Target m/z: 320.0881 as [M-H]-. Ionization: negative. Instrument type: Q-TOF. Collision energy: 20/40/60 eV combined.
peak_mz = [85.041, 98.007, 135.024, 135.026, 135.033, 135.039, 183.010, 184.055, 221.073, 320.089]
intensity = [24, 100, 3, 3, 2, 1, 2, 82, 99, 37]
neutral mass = 321.0947
candidate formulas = C15H16FN3O2S (+2.0 ppm), C10H11F4N7O (-2.3 ppm), C12H14F3N3O4 (+5.4 ppm), C10H22F2NO4PS (-6.7 ppm), C12H12FN7O3 (-9.9 ppm); 61 CHNOPSFCl formulas within 10 ppm
formula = C15H16FN3O2S
fragments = 221.073 C11H10FN2O2-; 184.055 C7H10N3OS-; 135.026 C8H4FO-; 98.007 C4H4NS-; 85.041 C3H5N2O-
smiles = Cc1ncc(C(=O)NCCNC(=O)Cc2ccc(F)cc2)s1
